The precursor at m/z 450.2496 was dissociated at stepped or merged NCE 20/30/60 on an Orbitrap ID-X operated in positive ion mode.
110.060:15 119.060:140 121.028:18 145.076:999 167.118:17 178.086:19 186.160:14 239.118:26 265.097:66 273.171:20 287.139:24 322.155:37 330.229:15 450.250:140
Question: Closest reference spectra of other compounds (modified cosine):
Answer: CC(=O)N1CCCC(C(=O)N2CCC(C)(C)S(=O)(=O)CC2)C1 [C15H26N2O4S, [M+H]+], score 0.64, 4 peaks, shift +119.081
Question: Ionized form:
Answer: [M+H]+
Question: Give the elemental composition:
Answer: C25H31N5O3
Question: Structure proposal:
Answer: Cc1ccc2nc(COc3ccccc3C(=O)NCCCN3CCCC(C(N)=O)C3)cn2c1
